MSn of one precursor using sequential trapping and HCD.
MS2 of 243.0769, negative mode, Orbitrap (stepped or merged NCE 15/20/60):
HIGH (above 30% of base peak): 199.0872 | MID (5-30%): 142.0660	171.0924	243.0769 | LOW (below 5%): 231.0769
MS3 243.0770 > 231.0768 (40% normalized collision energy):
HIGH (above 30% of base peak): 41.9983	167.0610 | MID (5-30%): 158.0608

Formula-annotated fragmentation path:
C13H11N2O3- -(C)-> C12H11N2O3-
adduct	[M-H]-
formula	C13H12N2O3
smiles	Cc1cc(C(=O)NCC(=O)O)nc2ccccc12
